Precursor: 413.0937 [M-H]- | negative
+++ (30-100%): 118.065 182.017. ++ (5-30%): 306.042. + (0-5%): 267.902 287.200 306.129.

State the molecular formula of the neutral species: C19H16ClFN6O2. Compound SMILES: Cc1c(C(=O)Nc2ccc3c(c2)N(C(N)=O)CC3)nnn1-c1ccc(Cl)cc1F. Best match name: 6-[1-(4-chloro-2-fluorophenyl)-5-methyl-1H-1,2,3-triazole-4-amido]-2,3-dihydro-1H-indole-1-carboxamide. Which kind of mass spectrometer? Bruker timsTOF Pro 2. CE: 60 eV. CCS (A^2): 222.8.
